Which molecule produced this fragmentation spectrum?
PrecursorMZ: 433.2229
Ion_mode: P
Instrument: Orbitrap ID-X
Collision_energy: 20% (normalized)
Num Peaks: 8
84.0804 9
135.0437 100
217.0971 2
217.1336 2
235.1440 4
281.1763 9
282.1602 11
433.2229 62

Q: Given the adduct [M+H]+, what is the neutral mass? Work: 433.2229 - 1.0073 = 432.2156 Da.
Candidates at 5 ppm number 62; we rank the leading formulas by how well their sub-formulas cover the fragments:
C15H26F2N10O3 -0.3 ppm, 100%
C19H29N8O2P +1.2 ppm, 100%
C25H28N4O3 -1.2 ppm, 100%
C16H30FN8O3P -1.5 ppm, 100%
C18H25FN10O2 +2.4 ppm, 100%
Fragment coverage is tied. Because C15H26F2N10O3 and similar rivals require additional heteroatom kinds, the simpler C25H28N4O3 is chosen (-1.2 ppm; RDBE 14).
MS2 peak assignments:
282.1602 C17H20N3O+, loss of C8H9NO2
281.1763 C17H21N4+, loss of C8H8O3
235.1440 C13H19N2O2+, loss of C12H10N2O
135.0437 C8H7O2+, loss of C17H22N4O; methylenedioxybenzyl or methoxybenzoyl
84.0804 C5H10N+, loss of C20H19N3O3; tetrahydropyridinium (piperidine type)
Substructure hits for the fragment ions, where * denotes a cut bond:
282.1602 *C1CCN(C(=O)c2cc(-c3ccc(C)cc3C)n[nH]2)CC1
235.1440 *N1CCC(NC(=O)c2ccccc2OC)CC1
135.0437 *C(=O)c1ccccc1OC
84.0804 *C1CCN(*)CC1
In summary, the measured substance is COc1ccccc1C(=O)NC1CCN(C(=O)c2cc(-c3ccc(C)cc3C)n[nH]2)CC1, of composition C25H28N4O3.
